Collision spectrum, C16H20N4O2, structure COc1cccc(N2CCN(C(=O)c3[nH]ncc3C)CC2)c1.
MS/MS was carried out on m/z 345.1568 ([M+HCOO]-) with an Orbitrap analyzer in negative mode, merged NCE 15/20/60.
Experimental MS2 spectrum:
299.151  100 / 80.050  22 / 44.998  10 / 41.998  9 / 160.076  6 / 81.045  4 / 145.053  4 / 187.087  3
